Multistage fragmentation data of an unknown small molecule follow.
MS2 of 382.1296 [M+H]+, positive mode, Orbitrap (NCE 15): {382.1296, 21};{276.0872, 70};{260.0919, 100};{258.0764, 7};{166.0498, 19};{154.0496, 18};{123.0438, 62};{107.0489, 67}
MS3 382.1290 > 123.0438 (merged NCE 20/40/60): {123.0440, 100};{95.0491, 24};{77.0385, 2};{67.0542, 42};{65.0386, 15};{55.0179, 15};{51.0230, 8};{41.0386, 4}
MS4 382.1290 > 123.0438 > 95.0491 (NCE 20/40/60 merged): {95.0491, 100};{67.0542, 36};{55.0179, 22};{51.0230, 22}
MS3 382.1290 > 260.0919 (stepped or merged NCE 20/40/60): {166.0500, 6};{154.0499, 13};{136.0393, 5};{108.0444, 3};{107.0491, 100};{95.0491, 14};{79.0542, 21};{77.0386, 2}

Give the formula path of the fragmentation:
C21H20NO6+ -(C14H13NO4)-> C7H7O2+ -(CO)-> C6H7O+
C21H20NO6+ -(C7H6O2)-> C14H14NO4+
Formula: C21H19NO6
Smiles: O=C(O)c1cc(N(Cc2ccccc2O)Cc2cc(O)ccc2O)ccc1O
Name: Lavendustin A
